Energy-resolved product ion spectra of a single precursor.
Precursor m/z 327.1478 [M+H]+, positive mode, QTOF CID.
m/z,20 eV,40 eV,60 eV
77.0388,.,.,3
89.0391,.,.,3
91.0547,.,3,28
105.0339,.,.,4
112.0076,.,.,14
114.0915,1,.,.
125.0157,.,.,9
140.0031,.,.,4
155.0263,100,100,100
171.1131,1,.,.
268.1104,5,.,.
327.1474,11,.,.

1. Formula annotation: C16H23ClN2O3
2. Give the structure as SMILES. CNC(=O)C1(COC)CCCN1Cc1ccc(OC)cc1Cl
